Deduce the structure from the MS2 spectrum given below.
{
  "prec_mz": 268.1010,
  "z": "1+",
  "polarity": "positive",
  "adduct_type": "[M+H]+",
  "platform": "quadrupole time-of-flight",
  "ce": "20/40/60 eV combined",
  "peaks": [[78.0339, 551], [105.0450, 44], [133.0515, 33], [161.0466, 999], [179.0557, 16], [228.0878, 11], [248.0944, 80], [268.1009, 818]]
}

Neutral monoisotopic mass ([M+H]+): 268.1010 - 1.0073 = 267.0937 Da
Got 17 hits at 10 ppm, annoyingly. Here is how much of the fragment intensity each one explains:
C11H11F2N5O +2.1 ppm, 99%
C13H17NO3S +3.0 ppm, 91%
C9H16F2N3O2P -4.1 ppm, 97%
Coverage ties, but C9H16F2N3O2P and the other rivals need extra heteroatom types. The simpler C11H11F2N5O is right (+2.1 ppm; RDBE 8).
Annotated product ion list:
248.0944 C11H11FN5O+, loss of hydrogen fluoride (FH)
161.0466 C7H5N4O+, loss of C4H7F2N
Substructure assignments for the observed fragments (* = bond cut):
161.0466 *C(=O)c1ccnc2c1nnn2C
Structure: Cn1nnc2c(C(=O)N3CCC(F)(F)C3)ccnc21 (C11H11F2N5O).
